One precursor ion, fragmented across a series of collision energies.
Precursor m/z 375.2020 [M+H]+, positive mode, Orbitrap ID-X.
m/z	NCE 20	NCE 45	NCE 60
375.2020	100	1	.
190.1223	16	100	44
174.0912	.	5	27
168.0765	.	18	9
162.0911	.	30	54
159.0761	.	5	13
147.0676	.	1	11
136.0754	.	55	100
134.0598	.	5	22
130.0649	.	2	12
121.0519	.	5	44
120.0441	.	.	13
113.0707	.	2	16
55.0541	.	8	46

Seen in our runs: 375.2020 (C19H27N4O4+) tops the low-energy scan, 136.0754 (C8H10NO+) tops the high-energy scan.
formula	C19H26N4O4
smiles	COc1ccccc1N1CCC(NC(=O)CN2C(=O)NC(C)(C)C2=O)CC1
